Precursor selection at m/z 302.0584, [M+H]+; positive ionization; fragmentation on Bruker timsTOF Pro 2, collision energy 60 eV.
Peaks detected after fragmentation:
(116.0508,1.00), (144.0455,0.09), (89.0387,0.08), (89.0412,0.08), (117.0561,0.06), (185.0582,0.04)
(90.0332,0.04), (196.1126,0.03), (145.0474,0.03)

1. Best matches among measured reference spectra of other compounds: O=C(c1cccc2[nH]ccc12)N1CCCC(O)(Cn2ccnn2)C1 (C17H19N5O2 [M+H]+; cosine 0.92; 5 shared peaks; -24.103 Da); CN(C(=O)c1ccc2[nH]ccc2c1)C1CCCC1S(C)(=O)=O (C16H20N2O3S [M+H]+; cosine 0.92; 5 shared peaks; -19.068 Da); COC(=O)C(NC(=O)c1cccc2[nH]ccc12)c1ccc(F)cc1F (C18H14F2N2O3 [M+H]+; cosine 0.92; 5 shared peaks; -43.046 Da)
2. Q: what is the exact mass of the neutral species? 301.0521
3. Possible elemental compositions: C14H11N3O3S (-3.3 ppm), C14H8FN3O4 (+4.1 ppm), C17H7N3O3 (+7.9 ppm); 56 CHNOPSFCl formulas within 10 ppm
4. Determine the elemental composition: C14H11N3O3S
5. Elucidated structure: O=C(NCc1nc(C(=O)O)cs1)c1cc2ccccn2c1
